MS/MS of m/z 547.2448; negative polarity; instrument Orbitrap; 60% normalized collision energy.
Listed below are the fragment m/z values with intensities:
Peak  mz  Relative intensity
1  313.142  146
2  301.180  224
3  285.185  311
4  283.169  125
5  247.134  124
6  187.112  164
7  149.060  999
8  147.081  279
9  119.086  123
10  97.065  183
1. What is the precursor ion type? [M+Cl]-
2. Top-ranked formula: C30H40O7
3. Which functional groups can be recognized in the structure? carboxylic acid; ketone; alcohol; steroid-type tetracycle
4. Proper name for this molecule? Ganoderenic Acid D
5. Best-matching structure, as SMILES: CC(=CC(=O)CC(C)C(=O)O)C1CC(=O)C2(C)C3=C(C(=O)CC12C)C1(C)CCC(=O)C(C)(C)C1CC3O
